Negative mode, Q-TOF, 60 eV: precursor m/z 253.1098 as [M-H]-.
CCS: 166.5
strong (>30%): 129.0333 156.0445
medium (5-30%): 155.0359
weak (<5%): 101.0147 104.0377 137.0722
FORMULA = C14H14N4O
SMILES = n1c(-c2ccc3[nH]cnc3c2)noc1C1CCCC1
